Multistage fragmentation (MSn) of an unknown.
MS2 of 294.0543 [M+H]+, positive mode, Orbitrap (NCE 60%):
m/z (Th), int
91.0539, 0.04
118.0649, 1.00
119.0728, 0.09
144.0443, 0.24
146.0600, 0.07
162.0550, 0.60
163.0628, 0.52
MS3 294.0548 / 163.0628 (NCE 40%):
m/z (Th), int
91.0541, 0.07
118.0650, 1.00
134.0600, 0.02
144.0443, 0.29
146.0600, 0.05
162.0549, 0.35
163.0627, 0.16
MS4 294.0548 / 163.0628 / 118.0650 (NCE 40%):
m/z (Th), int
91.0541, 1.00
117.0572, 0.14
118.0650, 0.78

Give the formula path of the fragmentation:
C12H12N3O4S+, minus C3H3N2O2S gives C9H9NO2+, minus CHO2 gives C8H8N+
1. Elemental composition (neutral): C12H11N3O4S
2. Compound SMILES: O=C(O)c1ccc2c(c1)CCN2S(=O)(=O)c1cnc[nH]1
